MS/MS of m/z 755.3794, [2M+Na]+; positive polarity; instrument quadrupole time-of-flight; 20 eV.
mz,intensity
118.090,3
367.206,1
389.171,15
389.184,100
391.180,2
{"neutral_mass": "366.1943", "formula": "C22H26N2O3", "fragments": "389.184 C22H26N2NaO3+", "rdbe": "11"}
